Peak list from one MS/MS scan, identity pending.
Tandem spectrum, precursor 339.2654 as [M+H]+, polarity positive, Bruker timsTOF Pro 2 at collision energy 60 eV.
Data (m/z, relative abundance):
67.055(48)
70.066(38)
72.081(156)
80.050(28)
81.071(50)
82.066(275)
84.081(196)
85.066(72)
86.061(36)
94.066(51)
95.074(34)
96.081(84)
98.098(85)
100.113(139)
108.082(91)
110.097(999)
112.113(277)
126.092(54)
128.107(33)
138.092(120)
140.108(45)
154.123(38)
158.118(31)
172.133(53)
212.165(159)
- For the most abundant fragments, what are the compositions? 212.165 C12H22NO2+, 138.092 C8H12NO+, 112.113 C7H14N+, 110.097 C7H12N+, 100.113 C6H14N+, 84.081 C5H10N+, 82.066 C5H8N+, 72.081 C4H10N+
- Which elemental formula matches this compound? C19H34N2O3
- What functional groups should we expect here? amide; tertiary amine; piperidine
- Which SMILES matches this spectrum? O=C(C1CCCN(CCOCC2CCCO2)C1)N1CCCCCC1
